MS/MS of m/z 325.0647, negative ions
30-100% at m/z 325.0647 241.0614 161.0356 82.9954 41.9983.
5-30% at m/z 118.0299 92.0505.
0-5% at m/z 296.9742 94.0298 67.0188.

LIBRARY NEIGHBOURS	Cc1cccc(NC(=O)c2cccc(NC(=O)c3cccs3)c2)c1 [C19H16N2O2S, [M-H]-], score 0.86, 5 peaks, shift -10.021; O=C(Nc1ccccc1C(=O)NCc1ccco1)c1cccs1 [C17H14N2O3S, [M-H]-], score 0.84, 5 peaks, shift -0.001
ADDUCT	[M-H]-
FORMULA	C17H14N2O3S
FRAGMENTS	241.0614 C13H9N2O3-, 161.0356 C8H5N2O2-, 92.0505 C6H6N-, 82.9954 C4H3S-, 41.9983 CNO-
DIAGNOSTIC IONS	41.9983 = cyanate
SMILES	c1ccoc1CNC(=O)c1cccc(NC(=O)c2cccs2)c1
INSTRUMENT	Orbitrap ID-X, MSn scans merged into one pseudo-MS2
COLLISION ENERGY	NCE 20/30/40/60 merged
